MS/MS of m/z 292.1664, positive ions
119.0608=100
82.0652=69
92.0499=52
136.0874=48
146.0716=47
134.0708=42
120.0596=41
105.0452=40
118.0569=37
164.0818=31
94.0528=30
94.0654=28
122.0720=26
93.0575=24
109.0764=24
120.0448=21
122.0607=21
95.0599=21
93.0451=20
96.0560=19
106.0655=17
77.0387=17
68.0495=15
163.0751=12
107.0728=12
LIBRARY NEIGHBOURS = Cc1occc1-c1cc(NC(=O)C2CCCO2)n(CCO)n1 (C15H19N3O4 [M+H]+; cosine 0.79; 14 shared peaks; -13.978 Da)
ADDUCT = [M+H]+
NEUTRAL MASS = 291.1583
CANDIDATE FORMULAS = C8H21N9OS (+0.5 ppm), C15H21N3O3 (+2.9 ppm), C10H19F2N7O (-9.6 ppm); 15 CHNOPSFCl formulas within 10 ppm
FORMULA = C15H21N3O3
FRAGMENTS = 136.0874 C7H10N3+; 119.0608 C7H7N2+; 82.0652 C5H8N+
GROUPS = amide, alcohol, furan, pyrazole
SMILES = Cc1occc1-c1cc(NC(=O)CC(C)C)n(CCO)n1
INSTRUMENT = Bruker timsTOF Pro 2
COLLISION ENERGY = 60 eV
CCS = 173.2
